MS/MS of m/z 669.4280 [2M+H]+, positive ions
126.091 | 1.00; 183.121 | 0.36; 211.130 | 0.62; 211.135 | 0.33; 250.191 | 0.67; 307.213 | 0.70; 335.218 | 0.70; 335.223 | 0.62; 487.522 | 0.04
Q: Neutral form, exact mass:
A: 334.2117
Q: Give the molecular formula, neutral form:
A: C16H26N6O2
Q: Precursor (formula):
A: C32H53N12O4+
Q: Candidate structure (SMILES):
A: O=C(CC1CCCCC1)NC1CCC(C(=O)Nc2nnn[nH]2)CC1
Q: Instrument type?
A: Bruker timsTOF Pro 2
Q: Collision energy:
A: 40 eV
Q: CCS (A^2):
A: 277.6
